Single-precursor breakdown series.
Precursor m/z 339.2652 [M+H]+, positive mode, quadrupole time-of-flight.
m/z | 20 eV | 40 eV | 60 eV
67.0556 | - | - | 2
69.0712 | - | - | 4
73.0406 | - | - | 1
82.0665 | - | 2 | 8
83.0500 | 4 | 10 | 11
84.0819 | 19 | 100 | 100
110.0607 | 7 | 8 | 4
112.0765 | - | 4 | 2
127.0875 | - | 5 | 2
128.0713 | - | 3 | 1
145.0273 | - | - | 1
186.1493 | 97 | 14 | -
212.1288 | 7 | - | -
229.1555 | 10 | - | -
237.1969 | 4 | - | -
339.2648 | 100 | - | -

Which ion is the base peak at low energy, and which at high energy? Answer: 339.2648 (C19H35N2O3+) and 84.0819 (C5H10N+), respectively.
{"formula": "C19H34N2O3", "smiles": "CCC1CCCCC1NC(=O)N1CCC(OCC2CCOC2)CC1", "name": "N-(2-ethylcyclohexyl)-4-[(oxolan-3-yl)methoxy]piperidine-1-carboxamide"}
